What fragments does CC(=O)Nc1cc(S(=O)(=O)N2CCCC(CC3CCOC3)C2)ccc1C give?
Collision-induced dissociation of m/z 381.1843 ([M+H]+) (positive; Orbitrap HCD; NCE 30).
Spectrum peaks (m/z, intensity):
**major (>30%)** 169.1461 168.1383 125.1196
**moderate (5-30%)** 339.1747 230.0484 170.1538 166.0861 163.0553 152.1432 150.1276 138.1276 135.1166 124.1120 110.0962 97.0883 96.0805 84.0804
**minor (<5%)** 381.1854 141.1145 139.1354
